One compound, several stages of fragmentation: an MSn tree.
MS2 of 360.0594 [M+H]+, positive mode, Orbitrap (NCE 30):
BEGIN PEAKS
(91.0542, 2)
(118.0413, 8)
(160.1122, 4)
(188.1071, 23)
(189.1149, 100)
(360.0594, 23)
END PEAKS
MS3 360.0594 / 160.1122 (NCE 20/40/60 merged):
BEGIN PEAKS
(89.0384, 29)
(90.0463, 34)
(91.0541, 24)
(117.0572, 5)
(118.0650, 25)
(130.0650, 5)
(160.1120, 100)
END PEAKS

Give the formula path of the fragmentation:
C18H19BrNO2+, minus C7H5BrO2 gives C11H14N+
{"formula": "C18H18BrNO2", "smiles": "C(=O)(c1ccc(COc2ccc(Br)cc2)cc1)N1CCCC1"}
